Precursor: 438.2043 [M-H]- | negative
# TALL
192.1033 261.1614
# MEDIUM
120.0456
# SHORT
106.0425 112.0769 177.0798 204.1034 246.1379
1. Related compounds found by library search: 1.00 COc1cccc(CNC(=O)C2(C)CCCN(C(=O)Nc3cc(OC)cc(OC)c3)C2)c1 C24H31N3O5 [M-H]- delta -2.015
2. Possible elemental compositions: C21H30FN3O6 (-0.7 ppm), C24H29N3O5 (+1.9 ppm), C11H31F2N9O5S (-4.8 ppm); 61 CHNOPSFCl formulas within 5 ppm
3. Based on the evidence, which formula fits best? C24H29N3O5
4. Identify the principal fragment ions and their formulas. 261.1614 C15H21N2O2-, 192.1033 C11H14NO2-, 120.0456 C7H6NO-
5. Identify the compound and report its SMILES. COc1cccc(CNC(=O)C2(C)CCCN(C(=O)Nc3ccc4c(c3)OCCO4)C2)c1
6. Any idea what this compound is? N1-(2,3-DIHYDRO-1,4-BENZODIOXIN-6-YL)-N3-[(3-METHOXYPHENYL)METHYL]-3-METHYLPIPERIDINE-1,3-DICARBOXAMIDE
7. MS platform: Orbitrap ID-X
8. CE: NCE 60%
